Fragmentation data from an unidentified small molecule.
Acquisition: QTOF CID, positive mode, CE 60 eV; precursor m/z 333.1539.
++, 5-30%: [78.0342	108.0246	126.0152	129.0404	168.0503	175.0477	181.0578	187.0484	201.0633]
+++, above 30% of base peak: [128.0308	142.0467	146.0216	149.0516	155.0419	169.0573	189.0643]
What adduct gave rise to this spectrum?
[M+H]+
Neutral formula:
C14H19F3N4O2
Write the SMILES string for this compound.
CN(CC(N)=O)CC1CN(c2cccc(C(F)(F)F)n2)CCO1
